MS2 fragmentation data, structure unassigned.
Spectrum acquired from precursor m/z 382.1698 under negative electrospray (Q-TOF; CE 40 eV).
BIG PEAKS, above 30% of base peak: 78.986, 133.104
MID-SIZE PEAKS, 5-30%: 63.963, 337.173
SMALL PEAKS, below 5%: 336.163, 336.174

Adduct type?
[M+HCOO]-
State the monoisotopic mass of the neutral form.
337.1712
What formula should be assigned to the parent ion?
C19H28NO5S-
Fragment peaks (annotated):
337.173 C18H27NO3S-, 336.163 C18H26NO3S-, 133.104 C10H13-, 78.986 CH3O2S-, 63.963 O2S-
m/z 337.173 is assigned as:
C18H27NO3S-
Neutral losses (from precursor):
CH2O2 (formic acid from the adduct) to 336.163
Suggest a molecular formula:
C18H27NO3S
Hydrogen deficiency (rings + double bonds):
6
What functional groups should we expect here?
amide; benzene ring
Translate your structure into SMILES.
CCCC(C(=O)NC1CCCC(S(C)(=O)=O)C1)c1ccccc1
